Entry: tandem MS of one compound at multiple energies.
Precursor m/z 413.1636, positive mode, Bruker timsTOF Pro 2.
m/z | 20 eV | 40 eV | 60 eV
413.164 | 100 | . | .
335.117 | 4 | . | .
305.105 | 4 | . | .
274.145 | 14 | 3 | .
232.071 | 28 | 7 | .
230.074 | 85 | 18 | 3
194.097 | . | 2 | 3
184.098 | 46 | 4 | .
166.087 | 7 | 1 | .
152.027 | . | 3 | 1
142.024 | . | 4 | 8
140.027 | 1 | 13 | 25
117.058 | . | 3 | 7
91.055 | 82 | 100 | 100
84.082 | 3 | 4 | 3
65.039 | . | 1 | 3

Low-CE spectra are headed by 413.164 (C23H26ClN2O3+); high-CE spectra are headed by 91.055 (C7H7+).
Q: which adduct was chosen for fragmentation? [M+H]+. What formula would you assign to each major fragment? 274.145 C16H20NO3+; 184.098 C9H14NO3+; 140.027 C7H7ClN+; 91.055 C7H7+. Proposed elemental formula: C23H25ClN2O3. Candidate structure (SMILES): O=C(C1CC(=O)N(c2cccc(Cl)c2)C1)N1CCC(OCc2ccccc2)CC1. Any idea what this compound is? 4-[4-(benzyloxy)piperidine-1-carbonyl]-1-(3-chlorophenyl)pyrrolidin-2-one.
